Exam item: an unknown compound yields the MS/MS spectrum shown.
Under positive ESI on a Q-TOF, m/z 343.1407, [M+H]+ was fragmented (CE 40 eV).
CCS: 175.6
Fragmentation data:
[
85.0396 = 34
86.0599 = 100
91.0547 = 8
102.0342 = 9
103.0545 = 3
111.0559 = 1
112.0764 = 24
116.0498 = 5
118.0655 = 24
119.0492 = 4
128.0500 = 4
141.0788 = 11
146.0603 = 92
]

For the [M+H]+ case the neutral comes to 343.1407 - 1.0073 = 342.1334 Da.
With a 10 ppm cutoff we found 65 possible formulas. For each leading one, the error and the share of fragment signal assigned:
C10H18N10O2S -0.2 ppm, 100%
C14H19FN4O5 -1.5 ppm, 100%
C17H18N4O4 +1.8 ppm, 100%
C15H23N2O5P -3.0 ppm, 100%
Candidate C17H18N4O4 preferred (+1.8 ppm, RDBE 11); candidates such as C10H18N10O2S achieve the same coverage only with more heteroatom kinds.
With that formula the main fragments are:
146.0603 C9H8NO+, loss of C8H11N3O3
118.0655 C8H8N+, loss of C9H11N3O4
112.0764 C6H10NO+, loss of C11H9N3O3
86.0599 C4H8NO+, loss of C13H11N3O3
85.0396 C3H5N2O+, loss of C14H14N2O3
Cleaved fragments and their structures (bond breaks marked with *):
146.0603 *C(C)Oc1cccc(C#N)c1
86.0599 *C1COCCN1*
85.0396 *c1nnc(C)o1
Match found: C17H18N4O4 / Cc1nnc(C2COCCN2C(=O)C(C)Oc2cccc(C#N)c2)o1
